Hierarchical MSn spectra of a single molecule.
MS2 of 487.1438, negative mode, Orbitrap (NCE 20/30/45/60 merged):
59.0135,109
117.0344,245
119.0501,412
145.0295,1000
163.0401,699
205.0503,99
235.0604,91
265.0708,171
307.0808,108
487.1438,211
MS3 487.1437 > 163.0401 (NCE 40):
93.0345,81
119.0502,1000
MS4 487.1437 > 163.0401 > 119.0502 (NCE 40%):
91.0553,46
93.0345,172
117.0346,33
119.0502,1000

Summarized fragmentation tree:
C21H27O13- -(C12H20O10)-> C9H7O3- -(CO2)-> C8H7O-
Adduct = [M-H]-
Formula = C21H28O13
Smiles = O=C(C=Cc1ccc(O)cc1)OCC1OC(OC2(CO)OC(CO)C(O)C2O)C(O)C(O)C1O
